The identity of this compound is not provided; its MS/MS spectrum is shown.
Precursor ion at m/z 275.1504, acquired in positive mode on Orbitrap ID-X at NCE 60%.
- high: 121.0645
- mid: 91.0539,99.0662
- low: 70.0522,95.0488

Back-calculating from [M+H]+, 275.1504 - 1.0073 yields a neutral mass of 274.1431 Da.
There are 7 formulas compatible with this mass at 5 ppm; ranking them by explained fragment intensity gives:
C14H18N4O2 +0.5 ppm, 100%
C11H19FN4O3 -3.6 ppm, 100%
C6H20ClFN8O -0.5 ppm, 88%
C9H19ClN8 +3.7 ppm, 15%
Parsimony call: C14H18N4O2 (+0.5 ppm, RDBE 8) beats C11H19FN4O3, which covers the fragments equally but needs more heteroatom kinds.
Can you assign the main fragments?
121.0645 C8H9O+, loss of C6H10N4O; methoxybenzyl
99.0662 C3H7N4+, loss of C11H12O2
95.0488 C6H7O+, loss of C8H12N4O
91.0539 C7H7+, loss of C7H12N4O2; benzyl/tropylium
Identified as COc1ccc(CC(C)C(=O)Nc2cn(C)nn2)cc1 (molecular formula C14H18N4O2).
